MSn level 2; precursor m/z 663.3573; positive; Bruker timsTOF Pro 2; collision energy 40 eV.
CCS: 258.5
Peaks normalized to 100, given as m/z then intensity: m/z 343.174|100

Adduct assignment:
[2M+Na]+
Write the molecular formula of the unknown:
C16H24N4O3
Major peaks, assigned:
343.174 C16H24N4NaO3+
